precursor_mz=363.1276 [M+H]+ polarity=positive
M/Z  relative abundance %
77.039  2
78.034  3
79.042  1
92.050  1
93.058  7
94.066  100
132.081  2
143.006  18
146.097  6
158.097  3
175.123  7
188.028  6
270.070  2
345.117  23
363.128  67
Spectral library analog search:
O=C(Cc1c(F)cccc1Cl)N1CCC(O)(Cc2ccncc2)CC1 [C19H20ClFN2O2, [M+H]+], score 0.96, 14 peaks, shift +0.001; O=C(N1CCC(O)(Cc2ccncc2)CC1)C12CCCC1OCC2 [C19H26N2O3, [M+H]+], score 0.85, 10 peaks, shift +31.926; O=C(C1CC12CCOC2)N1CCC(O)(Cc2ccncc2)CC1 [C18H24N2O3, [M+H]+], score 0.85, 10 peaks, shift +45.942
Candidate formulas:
C9H23FN6O4S2 (-0.8 ppm), C19H20ClFN2O2 (+1.6 ppm), C9H21ClF2N8OS (-3.4 ppm), C17H19ClF4N2 (+8.4 ppm), C10H21F3N6OS2 (+9.1 ppm); 106 CHNOPSFCl formulas within 10 ppm
Elemental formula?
C19H20ClFN2O2
Formula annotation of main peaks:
345.117 C19H19ClFN2O+; 143.006 C7H5ClF+; 94.066 C6H8N+
Please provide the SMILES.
O=C(Cc1ccc(F)cc1Cl)N1CCC(O)(Cc2ccncc2)CC1
MS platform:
Bruker timsTOF Pro 2
Collision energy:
stepped 20/40/60 eV
Collision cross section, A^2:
185.4
